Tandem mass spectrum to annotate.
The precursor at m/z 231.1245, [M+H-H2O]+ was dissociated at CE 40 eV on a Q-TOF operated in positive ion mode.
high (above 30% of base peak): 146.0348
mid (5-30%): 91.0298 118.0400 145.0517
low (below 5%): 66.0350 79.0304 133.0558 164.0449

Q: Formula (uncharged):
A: C12H16N4O2
Q: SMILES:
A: CC(O)C(C)(C)NC(=O)c1cn2cccnc2n1
